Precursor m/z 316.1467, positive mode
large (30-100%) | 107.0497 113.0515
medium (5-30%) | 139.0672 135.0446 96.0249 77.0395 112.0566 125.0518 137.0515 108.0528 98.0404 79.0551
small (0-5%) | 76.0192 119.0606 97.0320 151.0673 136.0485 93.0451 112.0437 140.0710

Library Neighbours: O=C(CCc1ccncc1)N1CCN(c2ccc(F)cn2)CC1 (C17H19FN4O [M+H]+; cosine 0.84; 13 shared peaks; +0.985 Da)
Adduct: [M+H]+
Candidate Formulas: C9H25N5O3S2 (-1.5 ppm), C15H23FNO3P (-1.7 ppm), C18H22NO2P (+1.9 ppm), C17H18FN3O2 (+3.5 ppm); 36 CHNOPSFCl formulas within 10 ppm
Formula: C17H18FN3O2
Smiles: O=C(O)c1ccc(CN2CCN(c3ncccc3F)CC2)cc1
Instrument: Bruker timsTOF Pro 2
Collision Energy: 60 eV
Ccs: 175.4
